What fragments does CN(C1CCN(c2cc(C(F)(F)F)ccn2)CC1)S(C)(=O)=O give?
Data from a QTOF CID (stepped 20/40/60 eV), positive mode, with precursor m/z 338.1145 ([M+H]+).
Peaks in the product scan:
| m/z | rel. int. |
|---|---|
| 126.0154 | 24 |
| 146.0215 | 188 |
| 148.0377 | 33 |
| 175.0489 | 999 |
| 187.0483 | 24 |
| 201.0641 | 177 |
| 229.0961 | 779 |
| 338.1152 | 345 |
Ion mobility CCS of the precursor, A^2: 167.8
